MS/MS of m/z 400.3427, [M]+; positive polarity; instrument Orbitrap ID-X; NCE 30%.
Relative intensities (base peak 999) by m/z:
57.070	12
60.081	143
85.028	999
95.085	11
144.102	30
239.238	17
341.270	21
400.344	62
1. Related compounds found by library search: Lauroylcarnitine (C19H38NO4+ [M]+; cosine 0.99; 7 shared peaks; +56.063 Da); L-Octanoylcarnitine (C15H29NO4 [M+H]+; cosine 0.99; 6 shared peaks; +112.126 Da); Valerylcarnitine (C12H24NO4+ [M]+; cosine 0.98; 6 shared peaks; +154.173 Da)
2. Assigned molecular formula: C23H46NO4+
3. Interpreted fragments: 85.028 C4H5O2+; 60.081 C3H10N+
4. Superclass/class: Fatty Acyls / Fatty acid esters
5. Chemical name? L-Palmitoylcarnitine
6. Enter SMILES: CCCCCCCCCCCCCCCC(=O)OC(CC(=O)O)C[N+](C)(C)C
7. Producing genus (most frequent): Homo
